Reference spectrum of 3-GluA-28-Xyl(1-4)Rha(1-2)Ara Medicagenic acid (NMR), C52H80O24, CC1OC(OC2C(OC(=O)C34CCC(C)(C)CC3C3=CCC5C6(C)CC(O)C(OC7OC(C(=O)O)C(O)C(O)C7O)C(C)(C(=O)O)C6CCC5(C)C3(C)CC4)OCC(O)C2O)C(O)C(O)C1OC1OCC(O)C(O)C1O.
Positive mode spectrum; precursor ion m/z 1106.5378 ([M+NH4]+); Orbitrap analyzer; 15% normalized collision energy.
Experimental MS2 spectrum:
97.0284 15 <C5H5O2+>; 111.0438 29; 115.0385 14 <C5H7O3+>; 225.0762 30; 243.0870 23 <C11H15O6+>; 261.0968 13 <C11H17O7+>; 279.1076 74 <C11H19O8+>; 439.3224 14; 457.3314 100; 503.3365 26
